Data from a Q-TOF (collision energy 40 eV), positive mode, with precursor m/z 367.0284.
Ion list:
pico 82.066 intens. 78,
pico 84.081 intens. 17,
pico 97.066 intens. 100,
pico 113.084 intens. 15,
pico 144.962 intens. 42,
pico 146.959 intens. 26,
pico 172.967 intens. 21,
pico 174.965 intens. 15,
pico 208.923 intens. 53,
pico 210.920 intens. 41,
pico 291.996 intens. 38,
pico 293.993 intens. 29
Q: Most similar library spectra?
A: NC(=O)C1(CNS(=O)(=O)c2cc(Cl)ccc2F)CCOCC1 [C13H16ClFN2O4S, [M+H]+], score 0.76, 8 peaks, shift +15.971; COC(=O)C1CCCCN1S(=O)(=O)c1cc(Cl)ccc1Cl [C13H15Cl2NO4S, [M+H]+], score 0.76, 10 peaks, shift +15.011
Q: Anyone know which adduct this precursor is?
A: [M+H]+
Q: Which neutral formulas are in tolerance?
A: C13H16Cl2N2O4S (+0.9 ppm), C9H6ClF3N8O3 (+2.1 ppm), C9H16Cl2N2O9 (-5.9 ppm), C16H6N4O7 (-6.9 ppm); 172 CHNOPSFCl formulas within 10 ppm
Q: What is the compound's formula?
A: C13H16Cl2N2O4S
Q: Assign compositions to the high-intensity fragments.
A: 291.996 C11H12Cl2NO2S+; 208.923 C6H3Cl2O2S+; 113.084 C6H11NO+; 97.066 C6H9O+; 84.081 C5H10N+; 82.066 C5H8N+
Q: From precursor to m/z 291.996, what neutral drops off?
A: C2H5NO2
Q: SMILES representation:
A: O=S(=O)(NCC1(C(N)=O)CCOCC1)c1cc(Cl)ccc1Cl
Q: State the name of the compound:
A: 4-[(2,5-dichlorobenzenesulfonamido)methyl]oxane-4-carboxamide
